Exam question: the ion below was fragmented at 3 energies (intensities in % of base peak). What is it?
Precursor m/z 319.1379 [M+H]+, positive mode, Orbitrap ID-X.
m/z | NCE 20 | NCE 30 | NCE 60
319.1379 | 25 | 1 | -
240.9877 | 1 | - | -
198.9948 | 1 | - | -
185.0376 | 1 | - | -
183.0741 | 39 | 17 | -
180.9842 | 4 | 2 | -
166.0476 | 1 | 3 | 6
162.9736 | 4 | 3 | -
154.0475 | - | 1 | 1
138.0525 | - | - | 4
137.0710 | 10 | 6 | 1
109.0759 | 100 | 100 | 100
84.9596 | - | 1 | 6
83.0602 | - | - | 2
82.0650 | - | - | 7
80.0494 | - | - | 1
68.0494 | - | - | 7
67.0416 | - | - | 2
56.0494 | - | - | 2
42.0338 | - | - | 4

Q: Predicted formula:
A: C13H17F3N4O2
Q: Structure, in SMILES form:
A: CC(C(=O)N1CC(C(N)=O)C(C(F)(F)F)C1)c1cnn(C)c1
